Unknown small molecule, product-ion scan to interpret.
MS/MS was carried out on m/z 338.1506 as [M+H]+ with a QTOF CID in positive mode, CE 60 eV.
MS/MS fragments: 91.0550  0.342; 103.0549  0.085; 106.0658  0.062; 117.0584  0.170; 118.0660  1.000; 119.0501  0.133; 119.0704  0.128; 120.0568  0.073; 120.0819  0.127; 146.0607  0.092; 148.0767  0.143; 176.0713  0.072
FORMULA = C19H19N3O3
SMILES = CC(NC(=O)C1CC1c1cccnc1)c1ccc2c(c1)NC(=O)CO2
